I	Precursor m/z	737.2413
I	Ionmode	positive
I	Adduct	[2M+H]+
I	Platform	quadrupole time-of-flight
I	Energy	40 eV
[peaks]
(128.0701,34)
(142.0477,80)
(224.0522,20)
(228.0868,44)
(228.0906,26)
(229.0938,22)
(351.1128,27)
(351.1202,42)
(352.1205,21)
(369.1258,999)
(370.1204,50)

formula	C17H18F2N2O5
precursor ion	C34H37F4N4O10+
fragments	369.1258 C17H19F2N2O5+, 228.0868 C10H14NO5+, 128.0701 C6H10NO2+
groups	carboxylic acid, amide, lactam, benzene ring, morpholine, aryl fluoride
smiles	C1COC(CC(=O)O)CN1C(=O)C1CC(=O)N(c2ccc(F)cc2F)C1
